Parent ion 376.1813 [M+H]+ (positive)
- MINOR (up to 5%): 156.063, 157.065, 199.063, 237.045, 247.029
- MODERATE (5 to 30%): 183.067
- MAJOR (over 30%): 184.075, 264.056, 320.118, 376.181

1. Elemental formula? C18H25N5O2S
2. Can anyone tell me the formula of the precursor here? C18H26N5O2S+
3. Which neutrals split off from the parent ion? C4H8 (butene) to 320.118
4. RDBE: 9
5. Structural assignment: CCCCn1c(-c2cnn(C(C)(C)C)c2)nc2cc(S(N)(=O)=O)ccc21
6. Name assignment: 1-butyl-2-(1-tert-butyl-1H-pyrazol-4-yl)-1H-1,3-benzodiazole-5-sulfonamide
7. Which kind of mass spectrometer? Bruker timsTOF Pro 2
8. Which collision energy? stepped 20/40/60 eV
9. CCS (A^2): 199.8
